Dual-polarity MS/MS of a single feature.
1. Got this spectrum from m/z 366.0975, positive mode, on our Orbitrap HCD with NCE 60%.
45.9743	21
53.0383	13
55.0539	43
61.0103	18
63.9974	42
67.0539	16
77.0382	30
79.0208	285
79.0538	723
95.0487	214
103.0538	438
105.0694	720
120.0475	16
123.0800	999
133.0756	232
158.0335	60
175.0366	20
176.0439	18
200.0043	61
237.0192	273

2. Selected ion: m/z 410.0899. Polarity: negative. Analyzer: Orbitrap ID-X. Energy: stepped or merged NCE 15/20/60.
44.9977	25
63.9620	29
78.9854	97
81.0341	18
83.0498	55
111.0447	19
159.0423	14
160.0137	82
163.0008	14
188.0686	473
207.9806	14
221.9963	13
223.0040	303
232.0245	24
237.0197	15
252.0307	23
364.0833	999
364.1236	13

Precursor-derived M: 365.0902 from 366.0975 as [M+H]+; 365.0917 from 410.0899 as [M+HCOO]-.
1. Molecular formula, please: C15H18F3NO4S
2. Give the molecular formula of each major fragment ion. from the [M+H]+ precursor, 237.0192 C9H8F3O2S+, 158.0335 C8H5F3+, 95.0487 C6H7O+, 79.0538 C6H7+, 55.0539 C4H7+
3. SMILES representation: CS(=O)(=O)c1cc(CNC(=O)C2(O)CCCC2)cc(C(F)(F)F)c1
